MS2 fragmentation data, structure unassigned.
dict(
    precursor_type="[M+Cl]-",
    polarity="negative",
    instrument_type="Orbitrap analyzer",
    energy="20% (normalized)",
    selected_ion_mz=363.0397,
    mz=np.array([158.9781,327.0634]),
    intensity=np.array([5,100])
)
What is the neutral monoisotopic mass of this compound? 328.0704
Formula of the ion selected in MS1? C17H16ClN2OS2-
Fragmentation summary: 327.0634 C17H15N2OS2-
How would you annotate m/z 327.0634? C17H15N2OS2-
In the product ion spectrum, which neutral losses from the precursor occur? ClH (hydrogen chloride) to 327.0634
What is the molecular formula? C17H16N2OS2
Degree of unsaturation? 11
Which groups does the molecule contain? amide; thioether; benzene ring; thiazole
What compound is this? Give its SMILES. CCSc1cccc(C(=O)Nc2ccc3nc(C)sc3c2)c1
